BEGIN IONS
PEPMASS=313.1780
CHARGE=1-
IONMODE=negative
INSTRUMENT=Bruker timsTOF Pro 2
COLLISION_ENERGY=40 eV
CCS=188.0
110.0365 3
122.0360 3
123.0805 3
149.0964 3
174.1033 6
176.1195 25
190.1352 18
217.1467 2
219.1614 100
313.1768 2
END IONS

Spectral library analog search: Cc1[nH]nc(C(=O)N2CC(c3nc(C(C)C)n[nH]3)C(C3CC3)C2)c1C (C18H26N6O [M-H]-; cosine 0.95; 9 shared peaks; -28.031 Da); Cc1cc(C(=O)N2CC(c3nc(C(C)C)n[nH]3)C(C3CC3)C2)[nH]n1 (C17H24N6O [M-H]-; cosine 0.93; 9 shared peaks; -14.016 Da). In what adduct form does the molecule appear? [M-H]-. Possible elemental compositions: C12H27FN2O6 (-0.1 ppm), C16H22N6O (-0.7 ppm), C20H26O3 (-9.3 ppm); 23 CHNOPSFCl formulas within 10 ppm. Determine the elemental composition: C16H22N6O. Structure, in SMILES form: CC(C)c1n[nH]c(C2CN(C(=O)c3cc[nH]n3)CC2C2CC2)n1.
